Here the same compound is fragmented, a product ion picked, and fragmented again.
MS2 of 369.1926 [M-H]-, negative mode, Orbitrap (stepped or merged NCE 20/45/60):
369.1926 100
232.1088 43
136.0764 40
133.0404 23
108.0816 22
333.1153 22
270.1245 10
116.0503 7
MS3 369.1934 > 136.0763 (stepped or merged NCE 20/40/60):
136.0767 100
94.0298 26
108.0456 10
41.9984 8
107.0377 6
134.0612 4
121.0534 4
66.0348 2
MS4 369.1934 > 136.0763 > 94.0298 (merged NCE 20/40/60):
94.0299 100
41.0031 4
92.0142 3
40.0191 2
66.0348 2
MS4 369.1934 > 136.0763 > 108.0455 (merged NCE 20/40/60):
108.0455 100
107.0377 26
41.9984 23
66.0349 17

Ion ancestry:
C20H25N4O3- -(C12H15N3O2)-> C8H10NO- -(C3H6)-> C5H4NO-
C20H25N4O3- -(C12H15N3O2)-> C8H10NO- -(C2H4)-> C6H6NO-
Chemical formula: C20H26N4O3
Structure, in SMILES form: CC(C)c1cc(C(=O)Nc2ccc(NC(=O)CCN(C)C)cc2)cc(=O)[nH]1
